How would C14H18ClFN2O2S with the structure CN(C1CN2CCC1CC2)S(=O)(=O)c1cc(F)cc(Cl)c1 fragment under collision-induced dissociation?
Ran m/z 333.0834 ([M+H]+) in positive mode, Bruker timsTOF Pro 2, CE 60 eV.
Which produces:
m/z=68.050, i=0.65
m/z=70.065, i=0.64
m/z=71.073, i=0.20
m/z=80.049, i=0.17
m/z=81.057, i=0.09
m/z=82.065, i=0.49
m/z=83.060, i=0.56
m/z=83.072, i=0.28
m/z=84.081, i=0.55
m/z=94.065, i=0.15
m/z=96.081, i=0.67
m/z=98.097, i=0.35
m/z=108.081, i=0.37
m/z=110.097, i=0.43
m/z=125.108, i=1.00
m/z=128.991, i=0.41
m/z=139.123, i=0.43
m/z=140.130, i=0.24
Ion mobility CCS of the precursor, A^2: 175.2
